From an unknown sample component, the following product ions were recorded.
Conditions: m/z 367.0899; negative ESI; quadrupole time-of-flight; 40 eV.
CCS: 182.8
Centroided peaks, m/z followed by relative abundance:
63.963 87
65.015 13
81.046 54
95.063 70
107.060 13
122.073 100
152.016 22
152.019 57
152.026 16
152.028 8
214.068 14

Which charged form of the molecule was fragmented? [M-H]-. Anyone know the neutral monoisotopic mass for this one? 368.0977. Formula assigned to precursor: C15H19N4O3S2-. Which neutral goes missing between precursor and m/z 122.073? C9H11NO3S2. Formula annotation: C15H20N4O3S2. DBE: 8. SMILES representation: Cn1cc(C2CS(=O)(=O)CCN2C(=O)NCCc2ccsc2)cn1.
